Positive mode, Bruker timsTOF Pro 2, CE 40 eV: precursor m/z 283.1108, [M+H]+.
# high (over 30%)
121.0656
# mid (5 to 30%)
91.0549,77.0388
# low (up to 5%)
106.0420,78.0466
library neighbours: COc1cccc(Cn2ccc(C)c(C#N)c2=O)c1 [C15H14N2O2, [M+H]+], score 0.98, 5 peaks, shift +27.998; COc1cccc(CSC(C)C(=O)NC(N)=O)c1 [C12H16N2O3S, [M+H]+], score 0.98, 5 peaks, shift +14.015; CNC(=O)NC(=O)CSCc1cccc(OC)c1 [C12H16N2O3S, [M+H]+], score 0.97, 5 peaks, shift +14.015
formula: C13H18N2O3S
smiles: CCNC(=O)NC(=O)CSCc1cccc(OC)c1
